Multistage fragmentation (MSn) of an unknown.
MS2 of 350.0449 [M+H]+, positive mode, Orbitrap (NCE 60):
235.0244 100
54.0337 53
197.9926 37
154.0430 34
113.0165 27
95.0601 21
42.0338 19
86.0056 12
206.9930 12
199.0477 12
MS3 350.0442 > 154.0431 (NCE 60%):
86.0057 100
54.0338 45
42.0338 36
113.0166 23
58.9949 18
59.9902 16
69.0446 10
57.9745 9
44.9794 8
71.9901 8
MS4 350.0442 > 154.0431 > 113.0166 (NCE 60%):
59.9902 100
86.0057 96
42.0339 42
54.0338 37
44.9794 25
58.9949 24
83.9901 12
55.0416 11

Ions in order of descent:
C12H12ClF3N5S+ -(C6H4ClF3N2)-> C6H8N3S+ -(C2H3N)-> C4H5N2S+
Question: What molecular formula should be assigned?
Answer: C12H11ClF3N5S
Question: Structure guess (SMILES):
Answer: FC(F)(F)c1cnc(NC2CN(c3nnc(C)s3)C2)c(Cl)c1
